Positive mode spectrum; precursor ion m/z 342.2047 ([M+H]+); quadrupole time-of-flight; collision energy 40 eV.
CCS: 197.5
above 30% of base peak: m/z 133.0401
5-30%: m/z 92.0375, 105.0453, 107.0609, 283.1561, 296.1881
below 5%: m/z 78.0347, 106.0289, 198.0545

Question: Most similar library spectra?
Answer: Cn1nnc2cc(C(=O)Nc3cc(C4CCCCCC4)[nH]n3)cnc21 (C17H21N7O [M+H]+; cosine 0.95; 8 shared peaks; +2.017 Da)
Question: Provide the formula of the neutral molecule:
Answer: C17H23N7O
Question: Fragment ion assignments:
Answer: 133.0401 C7H5N2O+; 107.0609 C6H7N2+; 105.0453 C6H5N2+
Question: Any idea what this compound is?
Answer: 3-methyl-N-[3-(2,3,3-trimethylbutyl)-1H-pyrazol-5-yl]-3H-[1,2,3]triazolo[4,5-b]pyridine-6-carboxamide
Question: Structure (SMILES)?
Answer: CC(Cc1cc(NC(=O)c2cnc3c(c2)nnn3C)[nH]n1)C(C)(C)C
